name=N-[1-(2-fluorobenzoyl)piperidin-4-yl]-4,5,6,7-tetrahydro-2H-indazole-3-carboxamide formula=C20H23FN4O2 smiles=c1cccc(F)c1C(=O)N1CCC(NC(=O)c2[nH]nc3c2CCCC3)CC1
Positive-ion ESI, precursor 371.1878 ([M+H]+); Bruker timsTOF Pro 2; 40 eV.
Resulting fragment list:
206.098:18 152.052:4 149.072:100 123.025:82 95.030:4
CCS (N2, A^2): 186.7
